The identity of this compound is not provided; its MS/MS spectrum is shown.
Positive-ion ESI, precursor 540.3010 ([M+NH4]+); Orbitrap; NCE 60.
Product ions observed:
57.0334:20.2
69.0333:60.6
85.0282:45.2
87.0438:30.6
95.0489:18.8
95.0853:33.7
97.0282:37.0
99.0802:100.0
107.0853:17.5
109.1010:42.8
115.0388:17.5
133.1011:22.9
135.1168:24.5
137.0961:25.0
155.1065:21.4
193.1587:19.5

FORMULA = C24H42O12
SMILES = C1(O)C(OCC2OC(OC3CC(C)(C)C4(CCC(C)O4)C(C)(O)C3)C(O)C(O)C2O)OCC1(O)CO
